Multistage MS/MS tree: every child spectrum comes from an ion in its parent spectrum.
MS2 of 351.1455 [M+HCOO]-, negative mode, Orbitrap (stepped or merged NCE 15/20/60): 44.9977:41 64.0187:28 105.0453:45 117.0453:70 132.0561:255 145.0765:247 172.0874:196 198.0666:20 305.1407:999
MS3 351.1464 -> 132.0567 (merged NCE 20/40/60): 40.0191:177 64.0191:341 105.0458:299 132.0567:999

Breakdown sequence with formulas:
C19H19N4O3- -(C12H13NO3)-> C7H6N3-
Which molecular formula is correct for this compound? C18H18N4O
Annotation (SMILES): Cc1cc(NC2CCC(=O)NC2c2ccccc2)ncc1C#N
What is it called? rac-4-methyl-6-{[(2R,3S)-6-oxo-2-phenylpiperidin-3-yl]amino}pyridine-3-carbonitrile
